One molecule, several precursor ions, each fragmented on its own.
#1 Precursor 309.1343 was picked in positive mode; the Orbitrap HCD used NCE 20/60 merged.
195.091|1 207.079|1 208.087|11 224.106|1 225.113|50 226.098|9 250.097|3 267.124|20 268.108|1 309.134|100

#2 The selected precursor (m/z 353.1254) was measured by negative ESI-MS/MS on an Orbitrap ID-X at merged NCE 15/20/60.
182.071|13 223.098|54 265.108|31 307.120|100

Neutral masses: 308.1270 from 309.1343 as [M+H]+, 308.1272 from 353.1254 as [M+HCOO]-.
- Neutral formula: C17H16N4O2
- Can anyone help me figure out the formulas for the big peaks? from the [M+HCOO]- precursor, 307.120 C17H15N4O2-; 265.108 C15H13N4O-
- Enter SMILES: CC(=O)Nc1cc(NC(C)=O)cc(-c2nc3ccccc3[nH]2)c1
